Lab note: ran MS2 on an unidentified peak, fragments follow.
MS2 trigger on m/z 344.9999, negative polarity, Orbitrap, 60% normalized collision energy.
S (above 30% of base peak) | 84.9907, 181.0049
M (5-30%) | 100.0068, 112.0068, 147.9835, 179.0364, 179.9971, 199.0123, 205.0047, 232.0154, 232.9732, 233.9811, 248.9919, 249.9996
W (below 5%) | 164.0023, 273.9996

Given [M-H]-, one obtains M = 344.9999 + 1.0073 = 346.0072 Da.
At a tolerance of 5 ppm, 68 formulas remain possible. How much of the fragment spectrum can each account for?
C7H7Cl2F3N8O -0.1 ppm, 83%
C10H10F4N2O3S2 +0.8 ppm, 75%
C11H6F3N4O4P -2.0 ppm, 92%
C7H11F5N2O4S2 -2.5 ppm, 70%
C12H6ClF3N4O3 -2.5 ppm, 96%
Best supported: C12H6ClF3N4O3, mass error -2.5 ppm, RDBE 10.
Working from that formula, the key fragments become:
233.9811 C8H2ClF3N2O-, loss of C4H3N2O2
232.9732 C8HClF3N2O-, loss of C4H4N2O2
199.0123 C8H2F3N2O-, loss of C4H3ClN2O2
179.0364 C10H3N4-, loss of C2H2ClF3O3
147.9835 C7HClN2-, loss of C5H4F3N2O3
84.9907 CF3O-, loss of C11H5ClN4O2
Annotation: O=C(O)c1cnn(-c2nc3cc(OC(F)(F)F)c(Cl)cc3[nH]2)c1, C12H6ClF3N4O3
State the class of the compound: Organoheterocyclic compounds > Benzimidazoles
